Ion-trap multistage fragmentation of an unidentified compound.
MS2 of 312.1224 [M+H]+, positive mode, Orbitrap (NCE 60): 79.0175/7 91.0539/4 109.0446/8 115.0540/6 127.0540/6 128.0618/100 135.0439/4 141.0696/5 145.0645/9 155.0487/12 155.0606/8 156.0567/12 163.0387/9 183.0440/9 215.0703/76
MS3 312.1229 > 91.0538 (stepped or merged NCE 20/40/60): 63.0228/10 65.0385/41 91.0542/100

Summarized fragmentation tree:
C18H18NO4+ -(C11H11NO4)-> C7H7+
Molecular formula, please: C18H17NO4. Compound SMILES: c1cc(-c2ccc(CNCc3ccco3)o2)ccc1C(=O)OC.
